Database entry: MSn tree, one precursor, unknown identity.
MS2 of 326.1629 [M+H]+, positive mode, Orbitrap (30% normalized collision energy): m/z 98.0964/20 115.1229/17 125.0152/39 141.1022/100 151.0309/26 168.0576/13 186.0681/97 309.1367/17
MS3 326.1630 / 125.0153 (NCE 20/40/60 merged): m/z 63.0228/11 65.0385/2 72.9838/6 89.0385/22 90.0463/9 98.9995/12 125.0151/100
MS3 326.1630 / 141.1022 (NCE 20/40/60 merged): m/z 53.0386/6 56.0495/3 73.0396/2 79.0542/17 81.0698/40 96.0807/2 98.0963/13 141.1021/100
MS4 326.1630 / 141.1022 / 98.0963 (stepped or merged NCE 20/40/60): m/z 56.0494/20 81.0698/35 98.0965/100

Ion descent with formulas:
C16H25ClN3O2+, minus C9H19N3O2 gives C7H6Cl+
C16H25ClN3O2+, minus C9H12ClNO gives C7H13N2O+, minus CHNO gives C6H12N+
What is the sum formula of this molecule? C16H24ClN3O2. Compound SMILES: NC1CCCC1CNC(=O)NCC(CO)c1ccc(Cl)cc1.
